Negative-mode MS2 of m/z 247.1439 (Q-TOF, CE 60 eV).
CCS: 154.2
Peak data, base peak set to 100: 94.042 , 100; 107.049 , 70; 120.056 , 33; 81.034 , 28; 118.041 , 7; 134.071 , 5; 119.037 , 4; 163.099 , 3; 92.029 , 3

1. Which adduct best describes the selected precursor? [M-H]-
2. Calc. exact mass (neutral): 248.1498
3. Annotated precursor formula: C10H15N8-
4. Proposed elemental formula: C10H16N8
5. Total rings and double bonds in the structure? 7
6. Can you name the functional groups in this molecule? tertiary amine, piperidine
7. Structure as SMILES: Cn1nnnc1CN1CCCCC1c1nc[nH]n1
